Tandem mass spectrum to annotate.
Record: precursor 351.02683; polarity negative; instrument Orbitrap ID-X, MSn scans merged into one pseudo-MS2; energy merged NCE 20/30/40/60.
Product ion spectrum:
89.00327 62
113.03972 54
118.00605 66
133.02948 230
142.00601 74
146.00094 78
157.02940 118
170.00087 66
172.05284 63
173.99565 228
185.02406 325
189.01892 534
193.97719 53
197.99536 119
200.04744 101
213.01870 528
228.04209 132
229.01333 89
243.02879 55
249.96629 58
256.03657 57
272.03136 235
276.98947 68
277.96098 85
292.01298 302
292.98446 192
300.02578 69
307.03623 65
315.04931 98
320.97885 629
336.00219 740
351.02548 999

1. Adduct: [M-H]-
2. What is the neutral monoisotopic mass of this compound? 352.0350
3. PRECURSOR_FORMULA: C16H12ClO7-
4. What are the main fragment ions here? 336.00219 C15H9ClO7-, 320.97885 C14H6ClO7-, 213.01870 C12H5O4-, 189.01892 C10H5O4-, 185.02406 C11H5O3-
5. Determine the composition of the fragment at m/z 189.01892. C10H5O4-
6. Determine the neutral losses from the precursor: CH3 (a methyl radical) to 336.00219
7. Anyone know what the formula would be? C16H13ClO7
8. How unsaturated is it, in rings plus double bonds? 10
9. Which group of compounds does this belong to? Phenylpropanoids and polyketides / Isocoumarins and derivatives
10. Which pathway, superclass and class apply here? Shikimates and Phenylpropanoids / Coumarins
11. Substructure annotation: ketone, phenol, alcohol, methoxy, benzene ring
12. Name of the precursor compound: (1R)-2-chloro-1,7-dihydroxy-3,9-dimethoxy-1-methylbenzo[c]chromene-4,6-dione
13. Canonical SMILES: COC1=C(Cl)C(C)(O)c2c(oc(=O)c3c(O)cc(OC)cc23)C1=O
